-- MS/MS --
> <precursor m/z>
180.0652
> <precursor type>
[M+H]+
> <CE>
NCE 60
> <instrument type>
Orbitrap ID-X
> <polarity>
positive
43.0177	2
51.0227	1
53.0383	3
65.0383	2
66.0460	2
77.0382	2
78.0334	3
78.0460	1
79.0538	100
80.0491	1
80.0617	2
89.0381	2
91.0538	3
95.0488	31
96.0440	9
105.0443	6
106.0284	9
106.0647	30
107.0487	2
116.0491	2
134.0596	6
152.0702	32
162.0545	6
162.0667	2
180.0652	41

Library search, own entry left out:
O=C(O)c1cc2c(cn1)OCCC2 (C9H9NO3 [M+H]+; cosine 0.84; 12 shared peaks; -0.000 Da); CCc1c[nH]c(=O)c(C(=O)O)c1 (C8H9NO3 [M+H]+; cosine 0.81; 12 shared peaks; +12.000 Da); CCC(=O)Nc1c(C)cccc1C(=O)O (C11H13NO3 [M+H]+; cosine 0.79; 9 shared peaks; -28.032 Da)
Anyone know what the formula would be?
C9H9NO3
State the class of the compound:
Pyridines and derivatives
Functional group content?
carboxylic acid; pyridine
Propose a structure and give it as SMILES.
O=C(O)c1cc2c([nH]c1=O)CCC2
